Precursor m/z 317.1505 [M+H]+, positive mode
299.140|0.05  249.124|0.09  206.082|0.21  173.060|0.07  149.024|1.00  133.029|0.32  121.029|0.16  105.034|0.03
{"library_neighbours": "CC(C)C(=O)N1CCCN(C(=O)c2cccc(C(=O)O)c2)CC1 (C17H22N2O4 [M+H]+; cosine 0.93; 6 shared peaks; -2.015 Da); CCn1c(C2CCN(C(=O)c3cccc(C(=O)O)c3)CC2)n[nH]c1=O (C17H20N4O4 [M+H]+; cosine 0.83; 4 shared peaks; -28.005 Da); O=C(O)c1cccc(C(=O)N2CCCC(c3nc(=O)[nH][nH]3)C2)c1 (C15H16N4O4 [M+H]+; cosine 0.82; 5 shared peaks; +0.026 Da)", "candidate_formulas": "C14H21FN2O5 (-0.7 ppm), C13H27F2O2PS (-1.6 ppm), C17H20N2O4 (+2.9 ppm), C9H24N4O6S (+5.0 ppm), C14H24N2O4S (-7.8 ppm); 46 CHNOPSFCl formulas within 10 ppm", "formula": "C17H20N2O4", "fragments": "206.082 C11H12NO3+, 149.024 C8H5O3+, 133.029 C8H5O2+", "diagnostic_ions": "105.034 = benzoyl", "smiles": "O=C(c1cccc(C(=O)O)c1)N1CCCN(C(=O)C2CC2)CC1", "instrument": "Bruker timsTOF Pro 2", "collision_energy": "40 eV", "ccs": "168.3"}
